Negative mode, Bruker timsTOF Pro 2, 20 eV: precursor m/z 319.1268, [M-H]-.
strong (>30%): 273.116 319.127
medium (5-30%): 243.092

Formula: C17H18F2N2O2
Groups: amide; alcohol; benzene ring; pyrrolidine; aryl fluoride
Smiles: Cc1cc(C)c(C(=O)N2CC(O)CC2c2ccc(F)c(F)c2)[nH]1
